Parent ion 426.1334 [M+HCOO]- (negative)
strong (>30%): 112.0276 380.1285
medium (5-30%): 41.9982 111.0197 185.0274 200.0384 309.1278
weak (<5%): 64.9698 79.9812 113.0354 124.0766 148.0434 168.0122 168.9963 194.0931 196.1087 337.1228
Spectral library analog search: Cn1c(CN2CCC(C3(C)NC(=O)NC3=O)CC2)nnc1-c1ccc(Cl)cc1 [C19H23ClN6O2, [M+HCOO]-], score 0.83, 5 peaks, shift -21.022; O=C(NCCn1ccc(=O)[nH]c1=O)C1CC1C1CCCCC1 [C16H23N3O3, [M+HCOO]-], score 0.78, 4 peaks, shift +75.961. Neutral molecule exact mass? 381.1358. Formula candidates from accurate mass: C17H23N3O5S (-1.7 ppm), C12H23F4N3O4S (+1.7 ppm), C23H21F2NS (-2.8 ppm), C17H20F5NO3 (-3.0 ppm), C17H21ClFN5O2 (-4.2 ppm); 56 CHNOPSFCl formulas within 5 ppm. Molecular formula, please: C17H23N3O5S. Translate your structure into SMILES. COCc1ccccc1S(=O)(=O)N1CCC(C2(C)NC(=O)NC2=O)CC1. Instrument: Orbitrap ID-X, MSn scans merged into one pseudo-MS2. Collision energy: stepped or merged NCE 15/20/40/60.
